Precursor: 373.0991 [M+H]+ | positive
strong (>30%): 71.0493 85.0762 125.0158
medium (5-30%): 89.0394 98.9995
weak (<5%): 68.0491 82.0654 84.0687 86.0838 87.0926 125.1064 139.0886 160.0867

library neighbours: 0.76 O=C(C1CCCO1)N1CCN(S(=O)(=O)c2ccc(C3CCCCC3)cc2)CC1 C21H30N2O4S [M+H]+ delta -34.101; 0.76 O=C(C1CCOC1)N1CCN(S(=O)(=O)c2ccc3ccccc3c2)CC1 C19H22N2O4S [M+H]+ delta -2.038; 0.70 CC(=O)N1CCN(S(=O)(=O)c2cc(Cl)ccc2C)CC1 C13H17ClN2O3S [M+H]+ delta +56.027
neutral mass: 372.0911
formula: C16H21ClN2O4S
diagnostic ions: 125.0158 = chlorobenzyl
smiles: Cc1ccc(Cl)cc1S(=O)(=O)N1CCN(C(=O)C2CCCO2)CC1
name: 1-(5-chloro-2-methylbenzenesulfonyl)-4-(oxolane-2-carbonyl)piperazine
instrument: Bruker timsTOF Pro 2
collision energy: 60 eV
ccs: 184.1
